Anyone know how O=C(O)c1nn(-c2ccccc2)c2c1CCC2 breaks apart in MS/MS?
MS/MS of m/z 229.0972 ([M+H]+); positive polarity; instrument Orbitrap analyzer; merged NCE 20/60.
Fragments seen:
53.0385; 4% | 77.0385; 5% C6H5+ | 95.0490; 20% | 105.0446; 5% C6H5N2+ | 115.0542; 3% | 117.0572; 29% | 128.0494; 4% | 143.0729; 6% | 155.0603; 8% C10H7N2+ | 156.0807; 2% | 167.0730; 2% C12H9N+ | 211.0866; 20% C13H11N2O+ | 229.0970; 100% C13H13N2O2+
